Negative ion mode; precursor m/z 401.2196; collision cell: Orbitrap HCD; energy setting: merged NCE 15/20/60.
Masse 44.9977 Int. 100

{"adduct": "[M+HCOO]-", "neutral_mass": "356.2212", "formula": "C20H28N4O2", "precursor_ion": "C21H29N4O4-", "smiles": "C12(CCOCC1)CCC(NC(=O)NCc1cn3cc(C)ccc3n1)CC2"}
